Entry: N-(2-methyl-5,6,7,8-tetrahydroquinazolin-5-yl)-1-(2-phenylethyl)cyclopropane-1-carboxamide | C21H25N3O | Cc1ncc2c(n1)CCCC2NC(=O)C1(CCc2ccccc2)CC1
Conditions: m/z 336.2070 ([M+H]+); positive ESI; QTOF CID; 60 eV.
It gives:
Peak         m/e          Abund        annotation
---------------------------------------------------
1            77.0391      32           C6H5+
2            79.0549      45           C6H7+
3            91.0545      24           C7H7+
4            103.0549     3            C8H7+
5            104.0497     2            C7H6N+
6            105.0705     4            C8H9+
7            106.0658     44           C7H8N+
8            115.0548     6            C9H7+
9            117.0707     10           C9H9+
10           118.0661     13           C8H8N+
11           128.0500     4            C9H6N+
12           128.0629     5            C10H8+
13           129.0704     7            C10H9+
14           130.0780     4            C10H10+
15           131.0503     2
16           132.0689     10           C8H8N2+
17           145.0768     88           C9H9N2+
18           147.0927     100          C9H11N2+
CCS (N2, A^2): 178.9
